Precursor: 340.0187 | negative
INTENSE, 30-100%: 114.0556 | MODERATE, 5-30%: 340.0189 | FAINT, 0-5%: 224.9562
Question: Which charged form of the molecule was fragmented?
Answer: [M-H]-
Question: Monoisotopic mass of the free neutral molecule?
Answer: 341.0263
Question: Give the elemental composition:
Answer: C14H16BrNO4
Question: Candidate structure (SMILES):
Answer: COc1ccc(Br)c(CC(=O)N(CC(=O)O)C2CC2)c1
Question: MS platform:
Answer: Bruker timsTOF Pro 2
Question: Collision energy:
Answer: 20 eV
Question: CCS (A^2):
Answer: 178.3
